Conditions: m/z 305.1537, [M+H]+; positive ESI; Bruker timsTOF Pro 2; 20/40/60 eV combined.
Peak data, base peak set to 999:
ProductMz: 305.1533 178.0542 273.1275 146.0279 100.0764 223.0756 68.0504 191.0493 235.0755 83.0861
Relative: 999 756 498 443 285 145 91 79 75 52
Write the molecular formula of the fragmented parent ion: C13H25N2O4S+. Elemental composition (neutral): C13H24N2O4S. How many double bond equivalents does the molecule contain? 3. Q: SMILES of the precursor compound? COC1CC(C(=O)N2CCCC2(C)C)N(S(C)(=O)=O)C1.
